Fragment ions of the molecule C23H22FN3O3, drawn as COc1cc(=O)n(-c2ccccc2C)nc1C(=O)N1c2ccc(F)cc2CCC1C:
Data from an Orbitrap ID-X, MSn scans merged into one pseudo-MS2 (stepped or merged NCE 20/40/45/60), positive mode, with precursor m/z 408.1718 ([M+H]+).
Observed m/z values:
```
- 150.0350 999
- 408.1719 970
- 91.0541 782
- 164.0507 639
- 65.0385 553
- 119.0605 487
- 164.0871 405
- 75.0228 368
```
